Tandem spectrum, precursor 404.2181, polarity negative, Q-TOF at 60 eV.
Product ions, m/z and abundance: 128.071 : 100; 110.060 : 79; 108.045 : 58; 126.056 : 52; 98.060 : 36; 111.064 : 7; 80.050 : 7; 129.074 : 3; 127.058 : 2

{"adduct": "[M+HCOO]-", "neutral_mass": "359.2209", "formula": "C20H29N3O3", "groups": "amide; tertiary amine; benzene ring; piperidine", "smiles": "NC(=O)C1(CNC(=O)C2CCCN(Cc3ccccc3)C2)CCOCC1"}
